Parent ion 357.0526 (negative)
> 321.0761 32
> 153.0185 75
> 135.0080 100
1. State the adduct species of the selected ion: [M+Cl]-
2. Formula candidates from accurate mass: C12H17ClF2N4S (+0.5 ppm), C7H21Cl2N6O2P (-2.7 ppm), C19H14O5 (-2.9 ppm), C10H16FN4O5P (-3.2 ppm), C17H13F3O3 (+4.7 ppm); 41 CHNOPSFCl formulas within 5 ppm
3. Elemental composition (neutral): C19H14O5
4. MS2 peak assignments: 321.0761 C19H13O5-; 153.0185 C7H5O4-; 135.0080 C7H3O3-
5. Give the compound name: 2-(2-naphthyl)-2-oxoethyl 2,4-dihydroxybenzoate
6. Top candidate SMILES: O=C(COC(=O)c1ccc(O)cc1O)c1ccc2ccccc2c1
7. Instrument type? Orbitrap ID-X
8. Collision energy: 20% (normalized)
